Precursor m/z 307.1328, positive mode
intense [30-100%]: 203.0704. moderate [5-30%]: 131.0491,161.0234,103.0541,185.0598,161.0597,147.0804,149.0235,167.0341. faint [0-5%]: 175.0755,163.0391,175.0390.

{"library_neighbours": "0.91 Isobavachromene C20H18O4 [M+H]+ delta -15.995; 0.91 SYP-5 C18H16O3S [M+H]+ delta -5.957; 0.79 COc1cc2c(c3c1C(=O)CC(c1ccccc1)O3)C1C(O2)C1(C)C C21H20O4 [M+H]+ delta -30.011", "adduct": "[M+H]+", "candidate_formulas": "C20H18O3 (-0.2 ppm), C12H19F5O3 (+0.3 ppm), C10H16F2N6O3 (+1.1 ppm), C15H19ClN4O (+2.6 ppm), C15H21F3OS (-3.3 ppm); 22 CHNOPSFCl formulas within 5 ppm", "formula": "C20H18O3", "class": "Chalcones and dihydrochalcones", "smiles": "CC1(C)C=Cc2c(ccc(C(=O)C=Cc3ccccc3)c2O)O1", "name": "lonchocarpin", "instrument": "Orbitrap ID-X", "collision_energy": "NCE 45%"}
